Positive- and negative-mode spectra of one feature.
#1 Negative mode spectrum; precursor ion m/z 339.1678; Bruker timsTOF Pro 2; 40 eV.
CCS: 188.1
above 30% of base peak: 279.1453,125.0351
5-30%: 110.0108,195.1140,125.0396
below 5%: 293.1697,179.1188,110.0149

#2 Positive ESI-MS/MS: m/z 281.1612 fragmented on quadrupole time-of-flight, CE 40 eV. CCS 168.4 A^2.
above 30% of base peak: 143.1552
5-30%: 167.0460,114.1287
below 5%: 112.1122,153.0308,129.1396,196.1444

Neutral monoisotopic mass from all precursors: 280.1539 from 339.1678 as [M+CH3COO]-, 280.1539 from 281.1612 as [M+H]+.
FORMULA: C13H20N4O3
FRAGMENTS: from the [M+H]+ precursor, 167.0460 C7H7N2O3+, 153.0308 C6H5N2O3+
NAME: 4,6-dimethoxy-N-[(piperidin-3-yl)methyl]pyrimidine-5-carboxamide
SMILES: COc1ncnc(OC)c1C(=O)NCC1CCCNC1
